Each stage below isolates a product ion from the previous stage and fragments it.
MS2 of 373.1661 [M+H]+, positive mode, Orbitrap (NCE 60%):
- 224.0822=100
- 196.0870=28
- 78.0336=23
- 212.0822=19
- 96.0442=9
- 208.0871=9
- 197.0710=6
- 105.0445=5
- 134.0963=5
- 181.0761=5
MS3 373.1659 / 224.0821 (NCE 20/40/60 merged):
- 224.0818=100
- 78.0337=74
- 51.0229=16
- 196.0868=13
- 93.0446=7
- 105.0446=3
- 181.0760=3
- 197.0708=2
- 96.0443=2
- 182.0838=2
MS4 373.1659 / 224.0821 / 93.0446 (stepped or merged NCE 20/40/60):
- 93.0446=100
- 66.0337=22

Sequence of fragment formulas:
C22H21N4O2+, minus C9H11NO gives C13H10N3O+
1. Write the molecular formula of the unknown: C22H20N4O2
2. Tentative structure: Cc1cccc(NC(=O)Cn2c(=O)n(-c3ccccc3)c3ncccc32)c1C
